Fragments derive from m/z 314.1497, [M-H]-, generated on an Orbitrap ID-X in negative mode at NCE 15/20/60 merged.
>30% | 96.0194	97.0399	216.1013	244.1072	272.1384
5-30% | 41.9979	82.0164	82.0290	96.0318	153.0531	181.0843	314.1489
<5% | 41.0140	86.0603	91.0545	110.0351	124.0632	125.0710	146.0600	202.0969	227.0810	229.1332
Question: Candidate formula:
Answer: C17H21N3O3
Question: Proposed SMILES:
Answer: Cc1cc(NC(=O)C(Cc2ccccc2)NC(=O)C(C)C)no1
